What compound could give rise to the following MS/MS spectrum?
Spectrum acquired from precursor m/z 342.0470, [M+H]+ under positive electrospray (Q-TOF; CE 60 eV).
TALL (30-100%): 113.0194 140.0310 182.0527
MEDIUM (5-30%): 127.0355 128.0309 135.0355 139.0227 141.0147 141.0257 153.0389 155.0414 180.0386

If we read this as [M+H]+, the neutral should be 342.0470 - 1.0073 = 341.0397 Da.
Mass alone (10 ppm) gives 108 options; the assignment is C12H9F2N5O3S, error +0.9 ppm, RDBE 10.
Fragment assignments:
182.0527 C8H6F2N3+, loss of C4H4N2O3S
113.0194 C6H3F2+, loss of C6H7N5O3S
Substructures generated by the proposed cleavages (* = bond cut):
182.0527 *c1nc(-c2cc(F)cc(F)c2)n[nH]1
113.0194 *c1cc(F)cc(F)c1
Formula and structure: C12H9F2N5O3S; Cc1nc(CS(=O)(=O)c2nc(-c3cc(F)cc(F)c3)n[nH]2)no1
